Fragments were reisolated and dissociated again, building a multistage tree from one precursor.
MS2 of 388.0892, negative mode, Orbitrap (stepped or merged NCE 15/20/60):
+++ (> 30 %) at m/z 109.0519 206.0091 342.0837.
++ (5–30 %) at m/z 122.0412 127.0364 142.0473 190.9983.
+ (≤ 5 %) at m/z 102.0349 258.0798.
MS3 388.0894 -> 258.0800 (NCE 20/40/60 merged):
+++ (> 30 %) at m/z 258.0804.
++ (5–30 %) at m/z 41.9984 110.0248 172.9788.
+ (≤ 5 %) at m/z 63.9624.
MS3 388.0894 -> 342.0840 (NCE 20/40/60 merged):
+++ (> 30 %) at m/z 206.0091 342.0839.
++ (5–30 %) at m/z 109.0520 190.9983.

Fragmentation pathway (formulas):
C14H16F2N5O4S- -(CH2O2)-> C13H14F2N5O2S-
ADDUCT	[M+HCOO]-
FORMULA	C13H15F2N5O2S
SMILES	C1CN(c2ncn[nH]2)CCN1S(=O)(=O)c1cccc(C(F)F)c1
